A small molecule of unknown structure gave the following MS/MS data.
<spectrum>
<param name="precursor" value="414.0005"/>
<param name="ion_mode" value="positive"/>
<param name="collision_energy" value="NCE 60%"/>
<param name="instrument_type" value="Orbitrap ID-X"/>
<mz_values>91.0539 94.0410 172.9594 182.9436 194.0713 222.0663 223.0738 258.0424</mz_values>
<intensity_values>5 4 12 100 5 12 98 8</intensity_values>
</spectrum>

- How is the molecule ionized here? [M+H]+
- Formula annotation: C19H13BrClN3O
- Name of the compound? 4-amino-5-(4-bromobenzoyl)-1-(4-chlorophenyl)-2-methyl-1H-pyrrole-3-carbonitrile
- SMILES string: Cc1c(C#N)c(N)c(C(=O)c2ccc(Br)cc2)n1-c1ccc(Cl)cc1
